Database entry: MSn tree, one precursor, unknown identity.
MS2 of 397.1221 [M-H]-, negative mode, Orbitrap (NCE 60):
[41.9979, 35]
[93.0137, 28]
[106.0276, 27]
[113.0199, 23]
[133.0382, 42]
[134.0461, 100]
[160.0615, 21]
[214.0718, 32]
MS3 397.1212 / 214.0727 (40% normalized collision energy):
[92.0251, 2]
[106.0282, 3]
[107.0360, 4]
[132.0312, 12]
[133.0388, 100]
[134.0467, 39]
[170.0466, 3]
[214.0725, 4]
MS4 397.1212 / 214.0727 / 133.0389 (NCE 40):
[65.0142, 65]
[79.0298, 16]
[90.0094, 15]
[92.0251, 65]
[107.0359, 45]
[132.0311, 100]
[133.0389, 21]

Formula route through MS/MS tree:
C19H15F2N6O2-, minus C9H7F2NO gives C10H8N5O-, minus C5H5O gives C5H3N5-
Molecular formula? C19H16F2N6O2
Proposed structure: c1(CNc2ncnc3c2cnn3CCNC(=O)c2ccc(F)cc2F)ccco1
